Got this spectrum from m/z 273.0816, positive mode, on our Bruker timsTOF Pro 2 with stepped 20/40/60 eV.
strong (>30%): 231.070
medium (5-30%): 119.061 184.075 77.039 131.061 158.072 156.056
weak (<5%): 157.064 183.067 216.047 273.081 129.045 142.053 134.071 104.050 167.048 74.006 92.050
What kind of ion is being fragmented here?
[M+H]+
Monoisotopic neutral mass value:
272.0732
Formulas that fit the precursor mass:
C13H12N4OS (+4.2 ppm), C7H15Cl2FN6 (+8.8 ppm), C11H22Cl2OS (-9.3 ppm); 36 CHNOPSFCl formulas within 10 ppm
Formula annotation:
C13H12N4OS
Formula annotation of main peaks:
231.070 C11H11N4S+; 183.067 C10H7N4+; 77.039 C6H5+
Losses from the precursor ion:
C2H2O (ketene) to 231.070
SMILES:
CSc1nn(-c2ccccc2)c(NC(C)=O)c1C#N
Identity:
N-[4-cyano-3-(methylsulfanyl)-1-phenyl-1H-pyrazol-5-yl]acetamide
